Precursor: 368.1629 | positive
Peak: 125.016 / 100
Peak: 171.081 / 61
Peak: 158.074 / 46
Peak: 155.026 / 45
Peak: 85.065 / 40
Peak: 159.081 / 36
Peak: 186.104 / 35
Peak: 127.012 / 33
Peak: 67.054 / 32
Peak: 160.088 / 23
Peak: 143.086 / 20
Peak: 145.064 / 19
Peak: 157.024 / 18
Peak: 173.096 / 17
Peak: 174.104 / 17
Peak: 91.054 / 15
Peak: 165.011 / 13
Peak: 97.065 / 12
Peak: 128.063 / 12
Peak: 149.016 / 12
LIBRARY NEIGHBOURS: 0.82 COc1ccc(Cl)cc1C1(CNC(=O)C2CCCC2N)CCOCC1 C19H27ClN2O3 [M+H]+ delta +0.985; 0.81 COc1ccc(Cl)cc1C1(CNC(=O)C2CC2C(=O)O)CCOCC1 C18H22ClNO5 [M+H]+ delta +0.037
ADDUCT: [M+H]+
FORMULA: C19H26ClNO4
RDBE: 7
SMILES: COc1ccc(Cl)cc1C1(CNC(=O)C2CCOCC2)CCOCC1
INSTRUMENT: Bruker timsTOF Pro 2
COLLISION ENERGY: 60 eV
CCS: 185.7
